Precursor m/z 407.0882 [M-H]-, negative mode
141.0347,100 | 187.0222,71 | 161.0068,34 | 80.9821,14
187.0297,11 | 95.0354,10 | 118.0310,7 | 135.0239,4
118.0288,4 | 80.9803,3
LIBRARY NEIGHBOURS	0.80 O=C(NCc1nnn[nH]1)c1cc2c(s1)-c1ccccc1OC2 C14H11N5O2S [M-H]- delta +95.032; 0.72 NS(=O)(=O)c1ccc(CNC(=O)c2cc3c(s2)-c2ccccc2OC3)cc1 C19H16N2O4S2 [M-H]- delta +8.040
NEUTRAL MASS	408.0944
CANDIDATE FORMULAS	C22H17FN2O3S (+2.7 ppm), C20H19F3N2S2 (+3.2 ppm), C20H19F2O5P (+4.1 ppm), C10H19ClF2N6O7 (-4.2 ppm); 224 CHNOPSFCl formulas within 10 ppm
FORMULA	C22H17FN2O3S
SMILES	O=C1NCCN(C(=O)c2cc3c(s2)-c2ccccc2OC3)C1c1ccccc1F
INSTRUMENT	Bruker timsTOF Pro 2
COLLISION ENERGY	60 eV
CCS	192.9
